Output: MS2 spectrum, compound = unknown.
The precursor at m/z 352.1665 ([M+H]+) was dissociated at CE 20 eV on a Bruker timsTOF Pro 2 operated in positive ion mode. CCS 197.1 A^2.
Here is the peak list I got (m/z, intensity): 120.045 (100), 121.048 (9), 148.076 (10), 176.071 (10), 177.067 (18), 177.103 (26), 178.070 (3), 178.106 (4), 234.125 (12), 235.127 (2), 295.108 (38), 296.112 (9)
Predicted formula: C20H21N3O3
Please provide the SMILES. c1(NC(=O)CNC(=O)Cc2ccccc2)ccc(C(=O)NC2CC2)cc1
What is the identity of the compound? N-cyclopropyl-4-[2-(2-phenylacetamido)acetamido]benzamide
